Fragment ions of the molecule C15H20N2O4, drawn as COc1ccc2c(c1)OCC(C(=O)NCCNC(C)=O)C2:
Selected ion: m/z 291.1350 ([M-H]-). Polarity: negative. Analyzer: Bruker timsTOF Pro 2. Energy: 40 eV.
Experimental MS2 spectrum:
{101.072, 21} C4H9N2O-
{105.034, 5} C7H5O-
{119.050, 6} C8H7O-
{133.029, 98} C8H5O2-
{146.036, 10} C9H6O2-
{147.045, 54} C9H7O2-
{148.053, 100} C9H8O2-
{149.066, 2}
{163.077, 39} C10H11O2-
{172.076, 3} C11H10NO-
{173.048, 54} C10H7NO2-
{175.040, 12} C10H7O3-
{188.073, 22} C11H10NO2-
{249.123, 5} C13H17N2O3-
{258.100, 3} C14H14N2O3-
{275.103, 3} C14H15N2O4-
CCS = 167.9
